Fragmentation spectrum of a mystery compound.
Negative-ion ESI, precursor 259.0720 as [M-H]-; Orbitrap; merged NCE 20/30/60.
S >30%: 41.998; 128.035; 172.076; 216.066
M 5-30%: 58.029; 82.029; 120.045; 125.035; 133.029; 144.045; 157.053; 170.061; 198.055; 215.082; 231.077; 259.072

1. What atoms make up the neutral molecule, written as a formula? C13H12N2O4
2. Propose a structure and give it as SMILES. O=C1CCC(N2C(=O)c3ccccc3C2O)C(=O)N1
